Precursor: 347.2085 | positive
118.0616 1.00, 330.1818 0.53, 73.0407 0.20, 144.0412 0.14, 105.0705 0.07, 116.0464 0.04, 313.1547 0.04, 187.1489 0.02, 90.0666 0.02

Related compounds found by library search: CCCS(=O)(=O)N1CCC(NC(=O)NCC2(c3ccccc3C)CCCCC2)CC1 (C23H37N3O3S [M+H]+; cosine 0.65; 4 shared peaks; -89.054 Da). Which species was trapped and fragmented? [M+H]+. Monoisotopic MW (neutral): 346.2005. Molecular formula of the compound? C18H26N4O3. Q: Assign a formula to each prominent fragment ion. 330.1818 C18H24N3O3+; 144.0412 C4H6N3O3+; 118.0616 C3H8N3O2+; 105.0705 C8H9+; 73.0407 C2H5N2O+. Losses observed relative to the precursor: H3N (ammonia) to 330.1818. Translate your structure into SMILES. Cc1ccccc1C1(CNC(=O)NC(C(N)=O)C(N)=O)CCCCC1. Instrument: Bruker timsTOF Pro 2. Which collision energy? 20 eV. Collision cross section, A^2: 178.0.
